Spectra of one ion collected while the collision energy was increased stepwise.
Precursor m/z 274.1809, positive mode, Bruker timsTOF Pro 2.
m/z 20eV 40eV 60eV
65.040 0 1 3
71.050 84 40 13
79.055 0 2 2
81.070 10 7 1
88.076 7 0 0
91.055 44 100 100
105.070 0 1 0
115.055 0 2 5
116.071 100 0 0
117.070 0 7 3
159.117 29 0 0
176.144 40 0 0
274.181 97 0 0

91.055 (C7H7+) becomes the base peak at high energy, while 116.071 (C5H10NO2+) holds that role at low energy.
Question: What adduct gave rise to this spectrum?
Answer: [M+H]+
Question: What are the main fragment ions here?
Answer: 176.144 C12H18N+; 159.117 C12H15+; 116.071 C5H10NO2+; 91.055 C7H7+; 81.070 C6H9+; 71.050 C4H7O+
Question: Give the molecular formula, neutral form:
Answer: C17H23NO2
Question: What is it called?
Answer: (2S)-N-(3-benzylcyclopentyl)oxolane-2-carboxamide
Question: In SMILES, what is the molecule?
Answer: O=C(NC1CCC(Cc2ccccc2)C1)C1CCCO1
